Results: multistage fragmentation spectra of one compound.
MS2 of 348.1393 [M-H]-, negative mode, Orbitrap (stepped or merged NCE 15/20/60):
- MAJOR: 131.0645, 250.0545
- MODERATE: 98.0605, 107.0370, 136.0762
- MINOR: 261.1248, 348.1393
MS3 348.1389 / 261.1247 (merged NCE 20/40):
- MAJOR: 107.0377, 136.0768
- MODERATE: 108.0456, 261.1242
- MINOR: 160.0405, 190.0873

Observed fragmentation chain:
C17H22N3O3S-, minus C3H5NS gives C14H17N2O3-
{"formula": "C17H23N3O3S", "smiles": "N(C(=O)C1CC(=O)N(CC)C(=NCC)S1)c1cccc(OCC)c1", "name": "N-(3-ethoxyphenyl)-3-ethyl-2-(ethylimino)-4-oxo-1,3-thiazinane-6-carboxamide"}
